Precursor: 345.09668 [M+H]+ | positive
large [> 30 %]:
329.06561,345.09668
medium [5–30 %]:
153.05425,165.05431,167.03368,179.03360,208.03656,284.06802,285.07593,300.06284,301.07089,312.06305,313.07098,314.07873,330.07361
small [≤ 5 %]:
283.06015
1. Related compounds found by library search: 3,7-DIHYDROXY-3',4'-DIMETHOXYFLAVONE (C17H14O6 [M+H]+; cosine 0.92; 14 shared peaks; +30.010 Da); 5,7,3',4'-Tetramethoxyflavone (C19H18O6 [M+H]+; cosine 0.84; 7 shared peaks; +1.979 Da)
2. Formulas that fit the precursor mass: C18H16O7 (-0.6 ppm), C16H16ClF3N2O (-2.7 ppm), C11H13F5N4O3 (-4.0 ppm), C19H12N4O3 (-4.5 ppm), C18H20Cl2F2 (-4.7 ppm); 50 CHNOPSFCl formulas within 5 ppm
3. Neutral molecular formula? C18H16O7
4. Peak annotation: 330.07361 C17H14O7+; 329.06561 C17H13O7+; 301.07089 C16H13O6+
5. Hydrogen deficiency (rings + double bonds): 11
6. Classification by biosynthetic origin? Shikimates and Phenylpropanoids; Flavonoids; Flavonols
7. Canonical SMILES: COc1cc(O)c2c(=O)c(O)c(-c3ccc(OC)c(OC)c3)oc2c1
8. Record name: Quercetin 3',4',7-trimethyl ether
9. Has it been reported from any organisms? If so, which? Dasiphora fruticosa
10. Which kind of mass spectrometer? Orbitrap ID-X
11. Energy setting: NCE 45%
